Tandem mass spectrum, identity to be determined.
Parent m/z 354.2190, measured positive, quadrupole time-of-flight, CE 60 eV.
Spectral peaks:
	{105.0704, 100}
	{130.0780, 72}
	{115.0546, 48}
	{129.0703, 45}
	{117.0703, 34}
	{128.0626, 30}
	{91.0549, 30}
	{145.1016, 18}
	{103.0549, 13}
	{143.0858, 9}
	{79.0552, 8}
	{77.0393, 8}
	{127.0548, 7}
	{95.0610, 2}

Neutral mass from [M+H]+: 354.2190 - 1.0073 = 353.2117 Da.
formula_candidates=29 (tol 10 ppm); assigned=C21H27N3O2; error=+4.0 ppm; rdbe=10
The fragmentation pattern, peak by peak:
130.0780 C10H10+, loss of C11H18N3O2
129.0703 C10H9+, loss of C11H19N3O2
128.0626 C10H8+, loss of C11H20N3O2
117.0703 C9H9+, loss of C12H19N3O2
115.0546 C9H7+, loss of C12H21N3O2
105.0704 C8H9+, loss of C13H19N3O2
91.0549 C7H7+, loss of C14H21N3O2; benzyl/tropylium
Solution: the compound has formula C21H27N3O2 and SMILES Cc1ccccc1C1CC(NCC2CCOC2c2nc(C3CC3)no2)C1.
